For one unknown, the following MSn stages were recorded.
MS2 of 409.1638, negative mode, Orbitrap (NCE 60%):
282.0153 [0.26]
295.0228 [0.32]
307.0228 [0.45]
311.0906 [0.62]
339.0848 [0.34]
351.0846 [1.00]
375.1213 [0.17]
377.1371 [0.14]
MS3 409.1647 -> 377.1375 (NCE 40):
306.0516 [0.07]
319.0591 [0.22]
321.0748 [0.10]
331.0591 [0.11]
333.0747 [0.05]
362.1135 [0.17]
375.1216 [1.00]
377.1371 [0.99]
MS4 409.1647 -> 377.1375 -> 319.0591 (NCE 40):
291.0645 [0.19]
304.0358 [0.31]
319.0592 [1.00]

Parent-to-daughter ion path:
C24H25O6- -(CH4O)-> C23H21O5- -(C4H10)-> C19H11O5-
How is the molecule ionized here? [M-H]-. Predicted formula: C24H26O6. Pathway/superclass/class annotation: Shikimates and Phenylpropanoids / Xanthones. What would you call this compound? Cratoxyarborenone E. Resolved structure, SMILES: COc1c(O)cc2c(=O)c3c(O)cc(O)c(CC=C(C)C)c3oc2c1CC=C(C)C. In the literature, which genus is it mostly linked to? Cratoxylum.
